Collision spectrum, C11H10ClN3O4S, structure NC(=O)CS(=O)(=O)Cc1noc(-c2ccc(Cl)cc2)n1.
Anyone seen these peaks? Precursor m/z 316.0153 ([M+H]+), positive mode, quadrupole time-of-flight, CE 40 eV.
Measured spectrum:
75.0226;20 C6H3+, 110.9999;239 C6H4Cl+, 137.0034;44, 138.9950;1000, 163.0196;260, 193.0165;170 C9H6ClN2O+, 194.0245;38
Ion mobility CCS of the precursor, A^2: 165.8
